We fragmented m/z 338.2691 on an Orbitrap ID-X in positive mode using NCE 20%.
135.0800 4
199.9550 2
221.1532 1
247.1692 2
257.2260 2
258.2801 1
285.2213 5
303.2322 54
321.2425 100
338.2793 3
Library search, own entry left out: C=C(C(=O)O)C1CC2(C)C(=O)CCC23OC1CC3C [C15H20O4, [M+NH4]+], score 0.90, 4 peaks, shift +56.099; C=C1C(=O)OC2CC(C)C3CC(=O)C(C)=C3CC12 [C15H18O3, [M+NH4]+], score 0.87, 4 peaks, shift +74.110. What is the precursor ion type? [M+NH4]+. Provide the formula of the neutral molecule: C20H32O3. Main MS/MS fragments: 321.2425 C20H33O3+, 303.2322 C20H31O2+, 285.2213 C20H29O+. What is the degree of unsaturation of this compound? 5. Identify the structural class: Prenol lipids / Diterpenoids. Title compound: DITERPENE DERIV 329. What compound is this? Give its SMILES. CC1=CC(=O)CC2C1(C)CCC(C)C2(C)CCC(C)CC(=O)O. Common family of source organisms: Asteraceae.
